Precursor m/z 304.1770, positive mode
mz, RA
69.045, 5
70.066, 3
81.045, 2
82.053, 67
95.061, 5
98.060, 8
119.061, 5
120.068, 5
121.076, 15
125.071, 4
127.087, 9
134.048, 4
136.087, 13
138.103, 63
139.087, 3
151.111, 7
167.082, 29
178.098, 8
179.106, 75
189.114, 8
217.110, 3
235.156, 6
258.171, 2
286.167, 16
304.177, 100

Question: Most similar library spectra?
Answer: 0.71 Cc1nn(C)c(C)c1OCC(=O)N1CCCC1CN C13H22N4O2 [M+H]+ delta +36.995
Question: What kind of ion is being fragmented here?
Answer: [M+H]+
Question: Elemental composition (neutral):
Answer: C15H21N5O2
Question: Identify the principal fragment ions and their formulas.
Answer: 286.167 C15H20N5O+, 167.082 C8H11N2O2+, 138.103 C7H12N3+, 121.076 C7H9N2+, 82.053 C4H6N2+
Question: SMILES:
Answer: Cc1nn(C)c(C)c1OCC(=O)N1CCCC1c1ncc[nH]1
Question: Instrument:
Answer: Bruker timsTOF Pro 2
Question: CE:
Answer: 20 eV
Question: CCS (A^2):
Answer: 165.7
